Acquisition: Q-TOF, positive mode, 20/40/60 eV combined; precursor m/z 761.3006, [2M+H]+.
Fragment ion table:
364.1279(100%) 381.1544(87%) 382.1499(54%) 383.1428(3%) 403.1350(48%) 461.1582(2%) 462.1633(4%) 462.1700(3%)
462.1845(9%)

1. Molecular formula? C18H19F3N4O2
